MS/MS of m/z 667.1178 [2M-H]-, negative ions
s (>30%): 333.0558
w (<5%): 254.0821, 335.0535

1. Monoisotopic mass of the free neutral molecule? 334.0623
2. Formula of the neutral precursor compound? C15H14N2O5S
3. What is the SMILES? NS(=O)(=O)c1ccc(O)c(NC(=O)c2ccc3c(c2)CCO3)c1
4. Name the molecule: N-(2-hydroxy-5-sulfamoylphenyl)-2,3-dihydro-1-benzofuran-5-carboxamide
5. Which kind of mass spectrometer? Bruker timsTOF Pro 2
6. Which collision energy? 40 eV
7. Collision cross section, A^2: 243.5
